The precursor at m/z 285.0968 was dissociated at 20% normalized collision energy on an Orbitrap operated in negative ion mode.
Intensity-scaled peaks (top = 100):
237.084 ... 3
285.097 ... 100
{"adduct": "[M-H]-", "neutral_mass": "286.1041", "candidate_formulas": "C12H13F3N4O (-0.2 ppm), C14H19FO3S (+0.6 ppm), C12H21F3S2 (+1.4 ppm), C10H18N6S2 (+2.2 ppm), C14H17ClF2N2 (-2.6 ppm); 18 CHNOPSFCl formulas within 5 ppm", "formula": "C12H13F3N4O", "smiles": "CCC(C)C1=NN(c2ccc(C(F)(F)F)nn2)C(=O)C1"}
